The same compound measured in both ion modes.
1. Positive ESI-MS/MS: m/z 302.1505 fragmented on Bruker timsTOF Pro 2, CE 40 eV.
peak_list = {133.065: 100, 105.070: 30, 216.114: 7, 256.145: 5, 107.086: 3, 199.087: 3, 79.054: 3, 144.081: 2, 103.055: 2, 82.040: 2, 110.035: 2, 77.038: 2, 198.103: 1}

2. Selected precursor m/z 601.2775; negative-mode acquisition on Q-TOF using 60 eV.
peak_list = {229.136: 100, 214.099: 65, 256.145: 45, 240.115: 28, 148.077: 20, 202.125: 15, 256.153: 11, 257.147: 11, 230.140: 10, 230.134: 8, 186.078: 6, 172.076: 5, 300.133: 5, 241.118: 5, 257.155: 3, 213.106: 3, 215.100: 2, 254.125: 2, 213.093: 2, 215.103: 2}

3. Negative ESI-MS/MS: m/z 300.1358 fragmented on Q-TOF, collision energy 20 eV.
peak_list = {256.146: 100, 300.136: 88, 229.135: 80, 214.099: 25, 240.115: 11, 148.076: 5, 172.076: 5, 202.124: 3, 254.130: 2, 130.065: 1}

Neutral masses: 301.1432 from 302.1505 as [M+H]+, 301.1424 from 601.2775 as [2M-H]-, 301.1431 from 300.1358 as [M-H]-.
- Which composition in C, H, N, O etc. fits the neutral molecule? C16H19N3O3
- Identify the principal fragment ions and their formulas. from the [M-H]- precursor, 256.146 C15H18N3O-; 240.115 C14H14N3O-; 214.099 C12H12N3O-; 148.076 C9H10NO-
- Title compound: 2-[4-(3,5-dimethylbenzamido)-1H-pyrazol-1-yl]-2-methylpropanoic acid
- Top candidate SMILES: Cc1cc(C)cc(C(=O)Nc2cnn(C(C)(C)C(=O)O)c2)c1
